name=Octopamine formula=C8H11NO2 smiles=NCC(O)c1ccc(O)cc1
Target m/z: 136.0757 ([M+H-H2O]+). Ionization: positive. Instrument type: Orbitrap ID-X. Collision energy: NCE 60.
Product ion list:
107.0490 23 C7H7O+
95.0490 7 C6H7O+
94.0412 2 C6H6O+
91.0540 100 C7H7+
79.0540 4 C6H7+
65.0384 46 C5H5+
